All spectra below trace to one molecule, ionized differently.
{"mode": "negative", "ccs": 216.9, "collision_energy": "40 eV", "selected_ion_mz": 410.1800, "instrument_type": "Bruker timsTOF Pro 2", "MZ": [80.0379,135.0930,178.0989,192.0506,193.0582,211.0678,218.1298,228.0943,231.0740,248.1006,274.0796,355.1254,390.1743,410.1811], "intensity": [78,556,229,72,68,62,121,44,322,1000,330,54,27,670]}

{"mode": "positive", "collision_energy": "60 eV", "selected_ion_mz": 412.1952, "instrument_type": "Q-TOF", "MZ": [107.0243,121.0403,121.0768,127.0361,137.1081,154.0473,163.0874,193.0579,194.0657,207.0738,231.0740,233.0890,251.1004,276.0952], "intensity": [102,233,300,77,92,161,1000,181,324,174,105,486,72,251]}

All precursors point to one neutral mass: 411.1873 from 410.1800 as [M-H]-, 411.1879 from 412.1952 as [M+H]+.
Formula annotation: C22H23F2N5O
Interpreted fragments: from the [M+H]+ precursor, 276.0952 C14H12F2N3O+, 233.0890 C13H11F2N2+, 194.0657 C10H8F2N2+, 163.0874 C9H11N2O+, 121.0403 C6H5N2O+
Candidate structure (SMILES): CC1CCCc2ncc(C(=O)NC3CCc4nc(-c5ccc(F)cc5F)cn4C3)n21
